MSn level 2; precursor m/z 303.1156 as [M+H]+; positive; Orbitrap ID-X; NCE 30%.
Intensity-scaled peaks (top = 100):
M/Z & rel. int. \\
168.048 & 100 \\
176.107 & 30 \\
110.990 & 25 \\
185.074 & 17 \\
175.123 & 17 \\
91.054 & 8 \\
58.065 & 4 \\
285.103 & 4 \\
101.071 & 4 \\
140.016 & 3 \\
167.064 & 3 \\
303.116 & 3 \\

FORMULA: C16H18N2O2S
SMILES: C(CNC(=O)Cc1ccccc1)CNC(=O)c1cccs1
